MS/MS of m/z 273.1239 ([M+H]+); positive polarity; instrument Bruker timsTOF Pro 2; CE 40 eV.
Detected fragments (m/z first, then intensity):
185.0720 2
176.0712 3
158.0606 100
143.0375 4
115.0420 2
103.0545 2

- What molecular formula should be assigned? C15H16N2O3
- Proposed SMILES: COc1ccc2nc(C(=O)NC3CC(O)C3)ccc2c1
